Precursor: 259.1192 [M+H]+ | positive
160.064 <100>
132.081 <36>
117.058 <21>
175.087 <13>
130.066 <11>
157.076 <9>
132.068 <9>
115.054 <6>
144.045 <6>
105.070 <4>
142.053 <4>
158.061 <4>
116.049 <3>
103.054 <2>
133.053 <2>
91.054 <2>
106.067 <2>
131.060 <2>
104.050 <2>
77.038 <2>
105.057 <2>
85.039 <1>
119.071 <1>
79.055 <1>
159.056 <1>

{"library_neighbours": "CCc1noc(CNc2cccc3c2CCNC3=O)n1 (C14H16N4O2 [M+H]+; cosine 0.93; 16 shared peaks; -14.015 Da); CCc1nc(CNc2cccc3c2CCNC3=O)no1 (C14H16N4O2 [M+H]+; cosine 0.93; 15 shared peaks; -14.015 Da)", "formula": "C13H14N4O2", "precursor_ion": "C13H15N4O2+", "fragments": "175.087 C10H11N2O+; 160.064 C9H8N2O+; 157.076 C10H9N2+; 132.081 C9H10N+; 132.068 C8H8N2+; 130.066 C9H8N+; 117.058 C8H7N+; 115.054 C9H7+", "groups": "lactam; aniline nitrogen; benzene ring", "smiles": "N1CCc2c(NCc3nc(C)no3)cccc2C1=O", "instrument": "Bruker timsTOF Pro 2", "collision_energy": "40 eV", "ccs": "161.7"}
